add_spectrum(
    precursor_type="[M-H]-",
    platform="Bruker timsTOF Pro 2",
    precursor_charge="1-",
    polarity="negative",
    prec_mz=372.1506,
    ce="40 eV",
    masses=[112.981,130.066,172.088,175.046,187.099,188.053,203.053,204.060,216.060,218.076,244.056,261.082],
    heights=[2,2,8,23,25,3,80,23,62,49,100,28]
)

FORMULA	C18H23N5O2S
SMILES	CCc1ccc(-c2nnc(SCC(=O)NC(=O)NC3CCCC3)[nH]2)cc1
